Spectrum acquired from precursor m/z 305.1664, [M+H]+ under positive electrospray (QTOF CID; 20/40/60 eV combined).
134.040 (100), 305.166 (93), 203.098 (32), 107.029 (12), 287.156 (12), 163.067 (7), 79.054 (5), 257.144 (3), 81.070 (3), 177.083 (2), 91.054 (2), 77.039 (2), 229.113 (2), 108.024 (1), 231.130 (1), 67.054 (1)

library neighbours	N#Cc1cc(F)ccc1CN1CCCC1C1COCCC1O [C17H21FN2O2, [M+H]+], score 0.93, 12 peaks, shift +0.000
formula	C17H21FN2O2
smiles	N#Cc1ccc(F)c(CN2CCCC2C2COCCC2O)c1
